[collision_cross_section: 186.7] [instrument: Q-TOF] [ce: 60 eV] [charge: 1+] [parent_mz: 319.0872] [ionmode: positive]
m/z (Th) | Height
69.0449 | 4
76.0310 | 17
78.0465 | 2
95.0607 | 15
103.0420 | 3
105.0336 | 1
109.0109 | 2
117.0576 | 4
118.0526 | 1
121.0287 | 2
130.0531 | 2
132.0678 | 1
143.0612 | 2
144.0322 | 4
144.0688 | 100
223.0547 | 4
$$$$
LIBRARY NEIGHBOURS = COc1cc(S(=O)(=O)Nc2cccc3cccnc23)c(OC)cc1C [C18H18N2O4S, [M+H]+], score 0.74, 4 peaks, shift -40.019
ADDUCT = [M+H]+
NEUTRAL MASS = 318.0787
CANDIDATE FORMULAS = C14H14N4O3S (+4.0 ppm), C12H16FN2O5P (+5.8 ppm), C19H14N2OS (-8.7 ppm); 75 CHNOPSFCl formulas within 10 ppm
FORMULA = C14H14N4O3S
FRAGMENTS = 223.0547 C10H11N2O2S+; 144.0688 C9H8N2+; 144.0322 C8H4N2O+; 95.0607 C5H7N2+; 76.0310 C6H4+; 69.0449 C3H5N2+
SMILES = CC(c1nc(-c2ccc(S(C)(=O)=O)cc2)no1)n1ccnc1
